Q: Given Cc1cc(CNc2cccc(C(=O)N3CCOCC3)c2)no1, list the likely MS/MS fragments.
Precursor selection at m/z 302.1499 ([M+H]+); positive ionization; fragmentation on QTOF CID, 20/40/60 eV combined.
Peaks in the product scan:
215.082 100 (C12H11N2O2+)
172.064 17 (C10H8N2O+)
144.069 17 (C9H8N2+)
219.114 14 (C12H15N2O2+)
302.150 10 (C16H20N3O3+)
143.061 9 (C9H7N2+)
132.045 9 (C8H6NO+)
104.050 7 (C7H6N+)
CCS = 168.5
